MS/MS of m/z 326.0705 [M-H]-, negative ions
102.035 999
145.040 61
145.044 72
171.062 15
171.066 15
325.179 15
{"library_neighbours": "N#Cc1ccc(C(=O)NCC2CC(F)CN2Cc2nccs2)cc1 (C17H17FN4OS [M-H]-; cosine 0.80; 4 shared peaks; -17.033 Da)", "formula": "C17H14ClN3O2", "fragments": "145.040 C8H5N2O-, 102.035 C7H4N-", "smiles": "c1ccc(C#N)cc1C(=O)NCCNC(=O)c1ccccc1Cl", "instrument": "Bruker timsTOF Pro 2", "collision_energy": "40 eV", "ccs": "177.3"}
